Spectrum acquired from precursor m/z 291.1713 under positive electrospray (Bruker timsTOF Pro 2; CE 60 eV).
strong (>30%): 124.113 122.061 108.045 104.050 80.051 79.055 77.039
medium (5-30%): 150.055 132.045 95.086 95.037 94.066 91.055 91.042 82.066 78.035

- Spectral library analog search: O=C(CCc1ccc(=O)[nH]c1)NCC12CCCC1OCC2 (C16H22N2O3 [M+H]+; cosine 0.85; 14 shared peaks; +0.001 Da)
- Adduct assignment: [M+H]+
- What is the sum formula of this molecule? C16H22N2O3
- Assign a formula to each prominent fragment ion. 150.055 C8H8NO2+; 124.113 C8H14N+; 122.061 C7H8NO+; 108.045 C6H6NO+; 104.050 C7H6N+; 80.051 C5H6N+; 79.055 C6H7+; 77.039 C6H5+
- Give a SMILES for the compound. O=C(CCc1ccc(=O)[nH]c1)N1CCC(O)C12CCCC2
